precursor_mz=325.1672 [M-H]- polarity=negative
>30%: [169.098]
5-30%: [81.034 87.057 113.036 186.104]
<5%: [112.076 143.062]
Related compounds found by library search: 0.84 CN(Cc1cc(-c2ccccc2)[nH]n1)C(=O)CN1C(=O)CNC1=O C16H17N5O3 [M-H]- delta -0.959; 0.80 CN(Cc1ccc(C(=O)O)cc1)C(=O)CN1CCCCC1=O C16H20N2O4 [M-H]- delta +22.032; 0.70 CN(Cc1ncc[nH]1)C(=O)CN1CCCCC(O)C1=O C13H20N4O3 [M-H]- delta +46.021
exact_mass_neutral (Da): 326.1743
Deduce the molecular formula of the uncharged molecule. C18H22N4O2
Fragment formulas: 186.104 C11H12N3-, 169.098 C8H13N2O2-, 113.036 C4H5N2O2-, 112.076 C6H10NO-, 87.057 C3H7N2O-, 81.034 C5H5O-
Structure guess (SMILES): CN(Cc1cc(-c2ccccc2)[nH]n1)C(=O)CN1CCCCC1=O
MS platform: Bruker timsTOF Pro 2
CE: 40 eV
CCS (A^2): 180.5
